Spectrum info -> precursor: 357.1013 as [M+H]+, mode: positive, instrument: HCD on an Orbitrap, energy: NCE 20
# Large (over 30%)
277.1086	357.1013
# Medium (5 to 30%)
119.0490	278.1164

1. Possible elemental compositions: C17H16N4O3S (-0.8 ppm), C16H24Cl2F2S (-1.0 ppm), C14H14F2N4O5 (+2.2 ppm), C13H19ClF2N2O5 (-2.9 ppm); 55 CHNOPSFCl formulas within 5 ppm
2. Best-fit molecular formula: C17H16N4O3S
3. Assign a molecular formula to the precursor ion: C17H17N4O3S+
4. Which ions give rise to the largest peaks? 278.1164 C16H14N4O+; 277.1086 C16H13N4O+; 119.0490 C8H7O+
5. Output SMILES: CS(=O)(=O)Cc1ccc(C(=O)Nc2cccc(-c3ncn[nH]3)c2)cc1
